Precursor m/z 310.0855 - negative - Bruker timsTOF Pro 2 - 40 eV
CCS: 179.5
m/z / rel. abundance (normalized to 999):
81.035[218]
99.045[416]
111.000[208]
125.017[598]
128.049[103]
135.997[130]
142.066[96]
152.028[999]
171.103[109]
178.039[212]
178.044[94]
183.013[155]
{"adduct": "[M-H]-", "neutral_mass": "311.0924", "formula": "C15H18ClNO4", "precursor_ion": "C15H17ClNO4-", "rdbe": "7", "smiles": "c1(CN2CCOCC23CCOC3)c(Cl)cccc1C(=O)O"}
